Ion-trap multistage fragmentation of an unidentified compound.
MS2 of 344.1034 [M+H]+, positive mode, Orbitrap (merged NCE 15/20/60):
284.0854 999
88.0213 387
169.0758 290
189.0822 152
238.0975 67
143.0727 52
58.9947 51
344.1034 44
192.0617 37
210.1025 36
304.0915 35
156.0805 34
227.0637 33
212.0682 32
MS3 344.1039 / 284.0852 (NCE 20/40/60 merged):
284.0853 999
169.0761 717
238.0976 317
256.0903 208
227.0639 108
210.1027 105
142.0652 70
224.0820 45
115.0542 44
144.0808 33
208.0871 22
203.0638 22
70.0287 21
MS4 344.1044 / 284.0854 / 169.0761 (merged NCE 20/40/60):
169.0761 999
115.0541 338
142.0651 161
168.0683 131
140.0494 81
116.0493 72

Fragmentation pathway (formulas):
C15H17F3N3OS+, minus F3H3 gives C15H14N3OS+, minus C4H5NOS gives C11H9N2+
- Composition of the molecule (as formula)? C15H16F3N3OS
- What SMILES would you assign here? O=C(NCCc1c(C(F)(F)F)[nH]c2ccccc12)C1CSCN1
